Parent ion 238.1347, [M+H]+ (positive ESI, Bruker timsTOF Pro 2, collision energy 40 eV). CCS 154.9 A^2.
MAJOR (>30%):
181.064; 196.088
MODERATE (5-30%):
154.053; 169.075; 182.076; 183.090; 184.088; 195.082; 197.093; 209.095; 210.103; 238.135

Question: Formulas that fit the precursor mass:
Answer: C12H16FN3O (-1.3 ppm), C15H15N3 (+3.5 ppm), C7H19N5O2S (+6.2 ppm), C11H21ClFNO (-9.1 ppm); 7 CHNOPSFCl formulas within 10 ppm
Question: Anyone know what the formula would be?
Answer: C15H15N3
Question: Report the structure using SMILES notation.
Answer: Cc1cccc2c(N3CCCC3)c(C#N)cnc12
